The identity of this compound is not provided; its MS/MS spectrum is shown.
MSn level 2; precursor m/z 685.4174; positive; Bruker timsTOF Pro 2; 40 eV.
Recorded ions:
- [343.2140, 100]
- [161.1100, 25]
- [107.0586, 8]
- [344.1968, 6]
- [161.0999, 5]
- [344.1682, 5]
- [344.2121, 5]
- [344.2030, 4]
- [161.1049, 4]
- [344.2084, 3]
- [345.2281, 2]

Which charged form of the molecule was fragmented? [2M+H]+
Deduce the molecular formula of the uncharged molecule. C19H26N4O2
Translate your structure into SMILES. CN(C(=O)c1cc(C(C)(C)C)on1)C1CCN(c2ccccn2)CC1
